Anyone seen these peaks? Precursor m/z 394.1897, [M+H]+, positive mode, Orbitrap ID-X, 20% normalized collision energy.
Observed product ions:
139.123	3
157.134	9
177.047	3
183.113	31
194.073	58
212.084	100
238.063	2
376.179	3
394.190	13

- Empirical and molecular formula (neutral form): C20H28ClN3O3
- Candidate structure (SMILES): CC(=O)N1CCC(CNC(=O)N2CCC(O)(Cc3cccc(Cl)c3)C2)CC1
